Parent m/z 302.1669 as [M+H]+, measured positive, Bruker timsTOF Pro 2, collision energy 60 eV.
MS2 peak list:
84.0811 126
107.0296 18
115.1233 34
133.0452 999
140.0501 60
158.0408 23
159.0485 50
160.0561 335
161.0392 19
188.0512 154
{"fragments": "188.0512 C11H7FNO+; 160.0561 C10H7FN+; 159.0485 C10H6FN+; 115.1233 C6H15N2+; 84.0811 C5H10N+", "formula": "C17H20FN3O", "groups": "amide, secondary amine, benzene ring, pyrrolidine, aryl fluoride", "smiles": "CNCC1CCN(C(=O)c2c[nH]cc2-c2ccc(F)cc2)C1"}
